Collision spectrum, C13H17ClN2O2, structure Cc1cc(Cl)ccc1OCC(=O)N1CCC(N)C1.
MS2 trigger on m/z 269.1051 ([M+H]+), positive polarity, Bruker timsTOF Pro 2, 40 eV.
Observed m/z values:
ABUNDANT at m/z 68.050 / 70.065 / 82.065 / 83.073 / 85.076 / 111.068 / 125.016 / 155.026.
LESS ABUNDANT at m/z 71.061 / 87.093 / 89.039 / 91.054 / 127.031 / 128.095.
Ion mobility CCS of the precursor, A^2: 164.7
